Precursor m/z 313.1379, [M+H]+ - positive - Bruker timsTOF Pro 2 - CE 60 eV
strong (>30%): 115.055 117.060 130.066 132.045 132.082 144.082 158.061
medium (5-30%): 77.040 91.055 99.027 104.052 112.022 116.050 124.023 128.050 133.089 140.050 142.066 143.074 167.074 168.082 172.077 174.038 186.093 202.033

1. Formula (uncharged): C18H20N2OS
2. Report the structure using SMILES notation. Cc1nc(CC2CC2)sc1C(=O)N1CCCc2ccccc21
